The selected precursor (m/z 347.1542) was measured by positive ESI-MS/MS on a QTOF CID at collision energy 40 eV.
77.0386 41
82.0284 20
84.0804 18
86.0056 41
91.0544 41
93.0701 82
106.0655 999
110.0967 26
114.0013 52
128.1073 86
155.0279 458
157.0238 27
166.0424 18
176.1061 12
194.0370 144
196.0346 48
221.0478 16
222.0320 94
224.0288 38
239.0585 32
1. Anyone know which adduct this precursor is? [M+H]+
2. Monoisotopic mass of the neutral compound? 346.1463
3. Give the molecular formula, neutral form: C17H22N4O2S
4. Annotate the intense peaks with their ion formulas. 155.0279 C6H7N2OS+; 106.0655 C7H8N+; 93.0701 C7H9+; 91.0544 C7H7+; 77.0386 C6H5+
5. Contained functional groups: amide; benzene ring
6. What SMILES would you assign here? CCCC(=O)Nc1ccc(CNC(=O)c2c(C)nsc2NC)cc1
